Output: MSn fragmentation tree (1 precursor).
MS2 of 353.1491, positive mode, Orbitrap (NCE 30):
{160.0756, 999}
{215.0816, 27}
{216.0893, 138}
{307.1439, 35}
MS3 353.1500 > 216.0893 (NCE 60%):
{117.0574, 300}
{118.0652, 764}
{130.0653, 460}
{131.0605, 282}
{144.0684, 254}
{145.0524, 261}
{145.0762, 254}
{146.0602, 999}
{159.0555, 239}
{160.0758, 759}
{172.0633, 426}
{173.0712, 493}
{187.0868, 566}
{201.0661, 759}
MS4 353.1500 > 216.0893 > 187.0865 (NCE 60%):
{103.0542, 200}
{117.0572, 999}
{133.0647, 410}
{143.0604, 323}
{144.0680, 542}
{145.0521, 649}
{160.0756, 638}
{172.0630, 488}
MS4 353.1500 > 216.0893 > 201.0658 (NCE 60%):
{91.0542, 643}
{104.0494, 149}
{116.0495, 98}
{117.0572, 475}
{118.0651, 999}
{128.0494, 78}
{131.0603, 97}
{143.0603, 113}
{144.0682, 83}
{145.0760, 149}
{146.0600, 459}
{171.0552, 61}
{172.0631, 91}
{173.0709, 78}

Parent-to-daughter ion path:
C20H21N2O4+ -(C8H9O2)-> C12H12N2O2+ -(CHO)-> C11H11N2O+
C20H21N2O4+ -(C8H9O2)-> C12H12N2O2+ -(CH3)-> C11H9N2O2+
- The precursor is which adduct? [M+H]+
- Empirical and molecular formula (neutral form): C20H20N2O4
- State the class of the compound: Carboxylic acids and derivatives / Amino acids, peptides, and analogues
- Putative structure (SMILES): c1(OC)ccc2c(ccn2CC(=O)NC(Cc2ccccc2)C(=O)O)c1
- What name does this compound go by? (2S)-2-))2-(5-methoxyindol-1-yl)acetyl(amino(-3-phenylpropanoic acid
